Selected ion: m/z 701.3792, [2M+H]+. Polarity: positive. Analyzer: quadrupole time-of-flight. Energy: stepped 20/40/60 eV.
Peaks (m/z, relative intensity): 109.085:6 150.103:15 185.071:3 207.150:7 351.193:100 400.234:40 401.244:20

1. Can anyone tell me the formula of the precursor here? C38H45N12O2+
2. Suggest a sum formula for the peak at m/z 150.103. C8H12N3+
3. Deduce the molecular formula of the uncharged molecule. C19H22N6O
4. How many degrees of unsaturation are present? 12
5. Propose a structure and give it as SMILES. Cn1cncc1C1CN(C(=O)c2cc(Cc3ccccc3)n[nH]2)CC1N
